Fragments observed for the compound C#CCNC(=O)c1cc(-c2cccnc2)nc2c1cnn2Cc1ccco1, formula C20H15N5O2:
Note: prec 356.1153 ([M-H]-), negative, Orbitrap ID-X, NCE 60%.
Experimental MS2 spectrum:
41.9981 57 CNO-
63.0109 23 C4HN-
67.0184 21 C4H3O-
89.0138 15
116.0248 20
165.0451 26
167.0483 76 C10H5N3-
168.0558 33 C10H6N3-
192.0560 46 C12H6N3-
193.0513 100 C11H5N4-
194.0588 29 C11H6N4-
194.0734 14
195.0669 97 C11H7N4-
219.0669 63 C13H7N4-
220.0875 36
247.0619 21 C14H7N4O-
